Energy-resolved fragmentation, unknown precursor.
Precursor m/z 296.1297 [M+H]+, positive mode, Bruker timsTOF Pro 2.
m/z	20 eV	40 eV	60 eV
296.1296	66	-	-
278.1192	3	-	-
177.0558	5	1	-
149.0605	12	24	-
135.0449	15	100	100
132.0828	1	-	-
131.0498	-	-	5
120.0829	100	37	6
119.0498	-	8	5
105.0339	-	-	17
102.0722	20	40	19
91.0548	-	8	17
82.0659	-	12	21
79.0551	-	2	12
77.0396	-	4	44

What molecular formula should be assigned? C15H18FNO4. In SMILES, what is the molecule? O=C(CCc1cccc2c1OCO2)N1CC(F)CC1CO. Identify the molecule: 3-(1,3-dioxaindan-4-yl)-1-[(2S,4S)-4-fluoro-2-(hydroxymethyl)pyrrolidin-1-yl]propan-1-one.
